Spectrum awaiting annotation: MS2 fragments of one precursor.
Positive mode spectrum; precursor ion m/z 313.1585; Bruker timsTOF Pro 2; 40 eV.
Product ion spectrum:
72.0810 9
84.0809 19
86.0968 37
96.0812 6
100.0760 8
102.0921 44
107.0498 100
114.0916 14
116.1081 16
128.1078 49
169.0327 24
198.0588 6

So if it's [M+H]+, the molecule itself is 313.1585 - 1.0073 = 312.1512 Da.
Formula: C15H24N2O3S, +1.5 ppm, RDBE 5 (one of 35 candidates at 10 ppm).
Explained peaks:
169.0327 C8H9O2S+, loss of C7H16N2O
128.1078 C7H14NO+, loss of C8H11NO2S
116.1081 C6H14NO+, loss of C9H11NO2S
114.0916 C6H12NO+, loss of C9H13NO2S
102.0921 C5H12NO+, loss of C10H13NO2S
100.0760 C5H10NO+, loss of C10H15NO2S; methylene-morpholinium
86.0968 C5H12N+, loss of C10H13NO3S
84.0809 C5H10N+, loss of C10H15NO3S
72.0810 C4H10N+, loss of C11H15NO3S
Fragment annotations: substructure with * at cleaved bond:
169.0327 *Cc1ccc(S(C)(=O)=O)cc1
128.1078 *CC1CN(CC)CCO1
116.1081 *C1CN(CC)CCO1
114.0916 *C1CN(CC)CCO1
Conclusion: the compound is N1(CC)CCOC(CNCc2ccc(S(C)(=O)=O)cc2)C1, formula C15H24N2O3S.
